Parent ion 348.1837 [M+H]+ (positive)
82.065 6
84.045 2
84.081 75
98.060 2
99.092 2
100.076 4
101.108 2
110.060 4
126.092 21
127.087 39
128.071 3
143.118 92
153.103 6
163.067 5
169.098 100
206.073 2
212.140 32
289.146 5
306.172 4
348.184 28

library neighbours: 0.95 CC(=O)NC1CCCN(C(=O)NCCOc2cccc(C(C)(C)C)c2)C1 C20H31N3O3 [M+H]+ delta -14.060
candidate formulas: C19H26ClN3O (0.0 ppm), C16H29NO5S (-0.6 ppm), C17H22FN5O2 (+1.9 ppm), C17H27F2NO2S (+9.7 ppm); 40 CHNOPSFCl formulas within 10 ppm
formula: C17H22FN5O2
fragments: 169.098 C8H13N2O2+; 143.118 C7H15N2O+; 84.081 C5H10N+
diagnostic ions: 84.081 = tetrahydropyridinium (piperidine type)
rdbe: 9
smiles: CC(=O)NC1CCCN(C(=O)NCCNc2cccc(F)c2C#N)C1
instrument: Bruker timsTOF Pro 2
collision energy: 20/40/60 eV combined
ccs: 177.5
